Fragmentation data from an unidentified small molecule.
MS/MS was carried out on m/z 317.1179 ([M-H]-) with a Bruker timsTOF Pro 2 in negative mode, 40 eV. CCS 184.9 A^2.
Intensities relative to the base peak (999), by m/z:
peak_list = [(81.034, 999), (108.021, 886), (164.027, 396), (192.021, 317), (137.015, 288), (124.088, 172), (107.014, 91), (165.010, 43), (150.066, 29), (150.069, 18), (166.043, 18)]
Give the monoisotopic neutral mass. 318.1247
Identify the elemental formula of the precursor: C16H18ClN4O-
Which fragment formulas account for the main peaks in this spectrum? 192.021 C10H7ClNO-; 164.027 C9H7ClN-; 108.021 C4H2N3O-
Suggest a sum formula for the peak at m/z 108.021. C4H2N3O-
Q: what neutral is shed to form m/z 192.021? C6H11N3
Chemical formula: C16H19ClN4O
DBE: 9
Detected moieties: urea; benzene ring; pyrazole; aryl chloride
Tentative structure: CC(C)n1cc(NC(=O)N2CCc3ccc(Cl)cc3C2)cn1
